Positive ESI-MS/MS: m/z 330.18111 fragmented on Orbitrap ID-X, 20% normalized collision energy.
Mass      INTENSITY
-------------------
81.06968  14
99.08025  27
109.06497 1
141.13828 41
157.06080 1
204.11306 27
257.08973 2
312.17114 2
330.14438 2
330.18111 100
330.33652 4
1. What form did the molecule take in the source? [M+H]+
2. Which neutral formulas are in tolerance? C18H23N3O3 (-0.3 ppm), C15H27ClF3NO (+1.5 ppm), C11H23N9OS (-2.4 ppm), C13H23F4N3O2 (+3.6 ppm), C15H24FN3O4 (-3.8 ppm); 16 CHNOPSFCl formulas within 5 ppm
3. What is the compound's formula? C18H23N3O3
4. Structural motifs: amide; benzene ring; piperazine
5. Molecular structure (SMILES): CC1(C)CCC(C(=O)N2CCN(c3nc4ccccc4o3)CC2)O1
